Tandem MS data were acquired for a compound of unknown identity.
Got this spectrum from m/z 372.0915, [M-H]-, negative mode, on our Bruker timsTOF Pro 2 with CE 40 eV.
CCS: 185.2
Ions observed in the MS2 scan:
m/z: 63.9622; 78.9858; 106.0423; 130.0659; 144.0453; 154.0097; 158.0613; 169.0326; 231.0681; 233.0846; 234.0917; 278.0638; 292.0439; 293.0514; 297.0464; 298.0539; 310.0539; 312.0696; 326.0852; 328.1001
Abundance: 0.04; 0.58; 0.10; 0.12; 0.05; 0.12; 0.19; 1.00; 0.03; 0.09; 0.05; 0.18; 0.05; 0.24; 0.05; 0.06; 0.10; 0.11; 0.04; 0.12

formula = C19H19NO5S
smiles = Cc1ccc(S(C)(=O)=O)cc1C(=O)N1Cc2ccccc2CC1C(=O)O
